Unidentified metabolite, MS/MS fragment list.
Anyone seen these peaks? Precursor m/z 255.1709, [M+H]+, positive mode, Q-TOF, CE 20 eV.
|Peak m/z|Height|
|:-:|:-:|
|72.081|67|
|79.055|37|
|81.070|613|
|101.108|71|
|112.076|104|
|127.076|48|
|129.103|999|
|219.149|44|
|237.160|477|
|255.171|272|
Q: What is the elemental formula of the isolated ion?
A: C13H23N2O3+
Q: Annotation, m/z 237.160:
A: C13H21N2O2+
Q: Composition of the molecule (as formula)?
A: C13H22N2O3
Q: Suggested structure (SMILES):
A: CC1(C)CNC(=O)C1NC(=O)C1CCC(O)CC1
